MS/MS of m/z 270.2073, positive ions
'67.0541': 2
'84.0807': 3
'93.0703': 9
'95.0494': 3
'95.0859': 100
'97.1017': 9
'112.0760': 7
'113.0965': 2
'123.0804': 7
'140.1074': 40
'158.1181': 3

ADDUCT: [M+H]+
NEUTRAL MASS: 269.1991
CANDIDATE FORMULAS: C15H27NO3 (+3.5 ppm), C13H24FN5 (-5.8 ppm), C8H24FN7O2 (+9.2 ppm)
FORMULA: C15H27NO3
FRAGMENTS: 140.1074 C8H14NO+; 97.1017 C7H13+; 95.0859 C7H11+
NAME: 2-(propan-2-yl)-N-[(1r,4r)-4-(hydroxymethyl)cyclohexyl]oxolane-3-carboxamide
SMILES: CC(C)C1OCCC1C(=O)NC1CCC(CO)CC1
INSTRUMENT: Bruker timsTOF Pro 2
COLLISION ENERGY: 40 eV
CCS: 170.1
